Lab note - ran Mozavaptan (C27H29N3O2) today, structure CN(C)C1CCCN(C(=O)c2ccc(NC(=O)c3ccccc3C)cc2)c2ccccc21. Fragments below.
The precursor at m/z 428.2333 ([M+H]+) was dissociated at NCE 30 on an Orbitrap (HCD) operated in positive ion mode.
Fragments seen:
peak_mz | Height
----- | -----
119.050 | 11
121.029 | 3
238.087 | 100
383.178 | 5
